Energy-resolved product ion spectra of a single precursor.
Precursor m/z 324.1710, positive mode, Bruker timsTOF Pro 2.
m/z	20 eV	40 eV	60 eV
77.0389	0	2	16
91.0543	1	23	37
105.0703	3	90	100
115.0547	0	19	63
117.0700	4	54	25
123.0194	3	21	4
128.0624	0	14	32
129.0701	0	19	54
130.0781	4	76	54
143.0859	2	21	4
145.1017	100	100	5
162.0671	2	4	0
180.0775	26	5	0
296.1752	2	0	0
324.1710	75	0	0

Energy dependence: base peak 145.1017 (C11H13+) at low CE -> 105.0703 (C8H9+) at high CE.
ADDUCT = [M+H]+
FRAGMENTS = 180.0775 C8H10N3O2+, 145.1017 C11H13+, 143.0859 C11H11+, 130.0781 C10H10+, 129.0701 C10H9+, 128.0624 C10H8+, 123.0194 C5H3N2O2+, 117.0700 C9H9+
FORMULA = C19H21N3O2
SMILES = n1[nH]c(=O)ccc1C(=O)N(C1CC1)C1CC(c2ccccc2C)C1
NAME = N-cyclopropyl-N-[3-(2-methylphenyl)cyclobutyl]-6-oxo-1,6-dihydropyridazine-3-carboxamide
